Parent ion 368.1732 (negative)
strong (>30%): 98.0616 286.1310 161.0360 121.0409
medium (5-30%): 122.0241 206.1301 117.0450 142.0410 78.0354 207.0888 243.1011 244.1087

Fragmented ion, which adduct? [M-H]-. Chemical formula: C19H23N5O3. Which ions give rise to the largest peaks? 286.1310 C14H16N5O2-; 206.1301 C11H16N3O-; 161.0360 C8H5N2O2-; 142.0410 C8H4N3-; 122.0241 C6H4NO2-; 121.0409 C6H5N2O-; 117.0450 C7H5N2-; 98.0616 C5H8NO-. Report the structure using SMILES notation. O=C(NCC(=O)N1CCCCC1c1nnc(C2CCC2)o1)c1cccnc1. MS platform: Bruker timsTOF Pro 2. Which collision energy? 40 eV. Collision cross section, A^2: 189.3.
